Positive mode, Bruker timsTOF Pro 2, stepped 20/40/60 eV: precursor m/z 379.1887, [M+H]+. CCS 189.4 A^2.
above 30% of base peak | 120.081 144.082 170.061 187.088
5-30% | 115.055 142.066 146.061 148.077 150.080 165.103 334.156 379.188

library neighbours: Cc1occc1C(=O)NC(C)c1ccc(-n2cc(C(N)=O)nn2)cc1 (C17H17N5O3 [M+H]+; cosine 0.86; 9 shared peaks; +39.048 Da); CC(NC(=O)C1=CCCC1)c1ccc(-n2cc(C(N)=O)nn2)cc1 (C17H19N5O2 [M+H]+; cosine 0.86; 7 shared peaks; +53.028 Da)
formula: C20H22N6O2
precursor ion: C20H23N6O2+
rdbe: 13
groups: amide; aniline nitrogen; benzene ring
smiles: CC(NC(=O)c1cccc(N(C)C)c1)c1ccc(-n2cc(C(N)=O)nn2)cc1
